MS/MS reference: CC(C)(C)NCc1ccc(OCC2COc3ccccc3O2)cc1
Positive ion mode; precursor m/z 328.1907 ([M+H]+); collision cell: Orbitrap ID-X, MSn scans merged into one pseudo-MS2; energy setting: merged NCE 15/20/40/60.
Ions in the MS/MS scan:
57.0334[0.07]
65.0384[0.20]
81.0334[0.13]
91.0541[0.88]
95.0490[0.06]
107.0489[0.34]
109.0282[0.20]
119.0489[0.62]
121.0282[0.32]
121.0646[0.05]
149.0595[0.35]
255.1015[1.00]
